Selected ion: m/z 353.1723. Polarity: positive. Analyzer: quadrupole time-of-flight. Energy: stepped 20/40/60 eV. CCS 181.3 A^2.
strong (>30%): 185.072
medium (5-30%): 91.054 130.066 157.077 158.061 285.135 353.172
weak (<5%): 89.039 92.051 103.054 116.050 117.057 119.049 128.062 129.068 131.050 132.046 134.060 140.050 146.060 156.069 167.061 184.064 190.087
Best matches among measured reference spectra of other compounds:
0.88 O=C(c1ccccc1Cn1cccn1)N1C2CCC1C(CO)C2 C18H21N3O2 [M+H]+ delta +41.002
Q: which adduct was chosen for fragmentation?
[M+H]+
Provide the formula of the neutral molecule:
C18H20N6O2
Product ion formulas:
285.135 C15H17N4O2+, 185.072 C11H9N2O+, 158.061 C10H8NO+, 157.077 C10H9N2+, 146.060 C9H8NO+, 134.060 C8H8NO+, 130.066 C9H8N+, 91.054 C7H7+
Rings/DBs:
12
Propose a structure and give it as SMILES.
c1ccn(Cc2ccccc2C(=O)N2CC(OC)C(c3c[nH]nn3)C2)n1
